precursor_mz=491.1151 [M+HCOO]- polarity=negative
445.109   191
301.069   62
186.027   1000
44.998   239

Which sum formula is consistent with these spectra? C22H15F5N4O
Top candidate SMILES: O=C(NCc1ccc(F)cc1F)c1ccc(Cn2c(C(F)(F)F)nc3cccnc32)cc1
Proper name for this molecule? N-[(2,4-DIFLUOROPHENYL)METHYL]-4-{[2-(TRIFLUOROMETHYL)-3H-IMIDAZO[4,5-B]PYRIDIN-3-YL]METHYL}BENZAMIDE
Which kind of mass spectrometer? Orbitrap ID-X
Collision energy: 20% (normalized)
